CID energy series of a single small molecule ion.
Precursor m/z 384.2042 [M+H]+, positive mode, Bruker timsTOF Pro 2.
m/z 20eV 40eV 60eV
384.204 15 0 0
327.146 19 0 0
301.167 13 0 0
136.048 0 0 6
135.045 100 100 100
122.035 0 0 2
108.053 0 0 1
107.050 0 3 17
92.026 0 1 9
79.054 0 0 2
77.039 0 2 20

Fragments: 327.146 C17H19N4O3+, 301.167 C16H21N4O2+, 135.045 C8H7O2+, 107.050 C7H7O+, 77.039 C6H5+
Formula: C20H25N5O3
Smiles: COc1ccc(C(=O)Nc2c[nH]nc2C2CCCN(C(=O)NC3CC3)C2)cc1
